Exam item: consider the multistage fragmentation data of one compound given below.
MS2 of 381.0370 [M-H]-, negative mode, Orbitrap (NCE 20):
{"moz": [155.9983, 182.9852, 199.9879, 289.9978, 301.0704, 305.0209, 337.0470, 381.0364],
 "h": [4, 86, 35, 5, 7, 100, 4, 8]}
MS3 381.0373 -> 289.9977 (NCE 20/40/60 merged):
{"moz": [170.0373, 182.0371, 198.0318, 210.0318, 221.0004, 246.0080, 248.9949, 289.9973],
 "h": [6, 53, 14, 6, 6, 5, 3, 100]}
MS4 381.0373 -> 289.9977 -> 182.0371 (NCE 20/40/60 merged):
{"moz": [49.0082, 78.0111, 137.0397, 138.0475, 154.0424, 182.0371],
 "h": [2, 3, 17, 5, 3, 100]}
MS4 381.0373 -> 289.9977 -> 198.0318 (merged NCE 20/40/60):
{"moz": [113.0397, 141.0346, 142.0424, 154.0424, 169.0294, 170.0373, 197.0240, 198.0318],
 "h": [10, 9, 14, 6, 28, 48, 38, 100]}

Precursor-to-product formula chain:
C17H14ClO8- -(C3H7O3)-> C14H7ClO5-
Q: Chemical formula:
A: C17H15ClO8
Q: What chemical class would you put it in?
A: Diphenylethers
Q: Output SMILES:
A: C(=O)(O)c1c(O)cc(C)c(Cl)c1Oc1c(OC)cc(O)cc1C(=O)OC
